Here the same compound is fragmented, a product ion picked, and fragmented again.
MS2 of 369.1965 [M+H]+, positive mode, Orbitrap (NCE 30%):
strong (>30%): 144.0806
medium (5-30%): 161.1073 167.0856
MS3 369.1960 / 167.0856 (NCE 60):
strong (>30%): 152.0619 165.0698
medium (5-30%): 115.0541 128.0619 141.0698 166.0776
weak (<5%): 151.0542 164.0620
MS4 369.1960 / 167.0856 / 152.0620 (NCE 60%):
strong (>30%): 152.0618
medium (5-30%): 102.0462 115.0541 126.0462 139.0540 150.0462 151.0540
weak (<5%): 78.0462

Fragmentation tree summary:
C25H25N2O+, minus C12H14N2O gives C13H11+, minus CH3 gives C12H8+
- Best-fit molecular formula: C25H24N2O
- Which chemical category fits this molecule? Benzene and substituted derivatives / Diphenylmethanes
- In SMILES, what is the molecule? O=C(CC(c1ccccc1)c1ccccc1)NCCc1c[nH]c2ccccc12
